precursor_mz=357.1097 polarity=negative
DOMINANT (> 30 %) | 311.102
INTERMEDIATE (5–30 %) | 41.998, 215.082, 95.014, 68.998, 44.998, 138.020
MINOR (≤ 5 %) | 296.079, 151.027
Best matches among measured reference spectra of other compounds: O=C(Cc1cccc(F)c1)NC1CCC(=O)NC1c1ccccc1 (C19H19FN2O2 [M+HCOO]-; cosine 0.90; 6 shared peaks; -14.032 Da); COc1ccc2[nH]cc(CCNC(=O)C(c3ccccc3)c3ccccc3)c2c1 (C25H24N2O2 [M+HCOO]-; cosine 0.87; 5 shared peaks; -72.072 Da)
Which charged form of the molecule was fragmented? [M+HCOO]-
Neutral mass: 312.1110
Formulas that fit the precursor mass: C12H19F3N2O2S (-1.4 ppm), C11H22Cl2N4O2 (-1.6 ppm), C17H16N2O4 (+1.6 ppm), C10H13F5N6 (-2.2 ppm), C13H20F3O3P (+4.1 ppm); 24 CHNOPSFCl formulas within 5 ppm
Candidate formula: C17H16N2O4
Top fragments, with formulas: 311.102 C17H15N2O4-; 215.082 C12H11N2O2-; 138.020 C6H4NO3-; 95.014 C5H3O2-; 41.998 CNO-
Superclass/class: Indoles and derivatives / Indoles
Structure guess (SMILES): COc1ccc2[nH]cc(CCNC(=O)c3cc(=O)cco3)c2c1
Chemical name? Piromelatine
MS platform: Orbitrap ID-X, MSn scans merged into one pseudo-MS2
Collision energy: stepped or merged NCE 15/20/40/60
